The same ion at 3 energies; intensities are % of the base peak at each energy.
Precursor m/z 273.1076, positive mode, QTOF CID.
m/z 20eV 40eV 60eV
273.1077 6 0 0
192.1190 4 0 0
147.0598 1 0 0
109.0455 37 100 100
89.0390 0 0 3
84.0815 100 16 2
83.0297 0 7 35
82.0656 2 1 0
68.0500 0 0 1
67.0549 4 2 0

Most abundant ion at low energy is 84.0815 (C5H10N+); at high energy it is 109.0455 (C7H6F+).
Ion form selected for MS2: [M+H]+. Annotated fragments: 109.0455 C7H6F+; 84.0815 C5H10N+. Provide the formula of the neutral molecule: C12H17FN2O2S. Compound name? N-(2-amino-1-cyclopropylethyl)-1-(2-fluorophenyl)methanesulfonamide. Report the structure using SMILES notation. NCC(NS(=O)(=O)Cc1ccccc1F)C1CC1.
